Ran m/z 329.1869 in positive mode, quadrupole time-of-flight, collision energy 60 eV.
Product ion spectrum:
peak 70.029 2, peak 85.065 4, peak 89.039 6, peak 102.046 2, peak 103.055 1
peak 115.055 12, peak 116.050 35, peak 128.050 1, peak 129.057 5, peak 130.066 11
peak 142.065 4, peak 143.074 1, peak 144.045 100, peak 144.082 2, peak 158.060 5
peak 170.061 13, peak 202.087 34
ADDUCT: [M+H]+
FORMULA: C19H24N2O3
SMILES: COCCn1cc(C(=O)N2CCOC3CCCC32)c2ccccc21
